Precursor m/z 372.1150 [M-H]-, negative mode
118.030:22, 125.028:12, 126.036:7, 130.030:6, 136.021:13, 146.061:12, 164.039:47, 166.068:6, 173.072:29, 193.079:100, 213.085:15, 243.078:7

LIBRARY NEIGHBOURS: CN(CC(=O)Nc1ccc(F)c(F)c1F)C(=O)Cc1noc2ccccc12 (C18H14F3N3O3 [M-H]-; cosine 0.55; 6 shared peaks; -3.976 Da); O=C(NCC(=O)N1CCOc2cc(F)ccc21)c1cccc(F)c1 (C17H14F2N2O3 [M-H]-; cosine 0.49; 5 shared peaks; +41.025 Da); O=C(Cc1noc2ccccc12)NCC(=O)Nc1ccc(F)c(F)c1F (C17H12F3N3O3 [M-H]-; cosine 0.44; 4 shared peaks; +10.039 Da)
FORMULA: C19H17F2N3O3
FRAGMENTS: 193.079 C10H10FN2O-; 173.072 C10H9N2O-; 164.039 C8H5FN2O-
SMILES: o1nc(CC(=O)N(CC)CC(=O)Nc2c(F)cccc2F)c2ccccc12
INSTRUMENT: Bruker timsTOF Pro 2
COLLISION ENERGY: 40 eV
CCS: 184.4
